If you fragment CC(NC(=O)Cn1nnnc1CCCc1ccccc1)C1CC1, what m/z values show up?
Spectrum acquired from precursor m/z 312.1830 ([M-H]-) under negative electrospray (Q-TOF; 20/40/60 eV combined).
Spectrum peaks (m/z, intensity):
mz:91.0559 ab:9; mz:97.0524 ab:100; mz:139.0876 ab:8; mz:187.0987 ab:14; mz:312.1835 ab:33
